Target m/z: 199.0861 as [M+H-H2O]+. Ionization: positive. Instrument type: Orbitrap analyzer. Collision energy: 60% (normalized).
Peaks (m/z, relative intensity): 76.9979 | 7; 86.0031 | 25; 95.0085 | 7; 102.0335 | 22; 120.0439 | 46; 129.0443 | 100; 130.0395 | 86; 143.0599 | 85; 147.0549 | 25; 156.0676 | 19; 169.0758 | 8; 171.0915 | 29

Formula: C12H12N2O2
Smiles: c12ccccc1nc(CC(C)C(=O)O)cn2
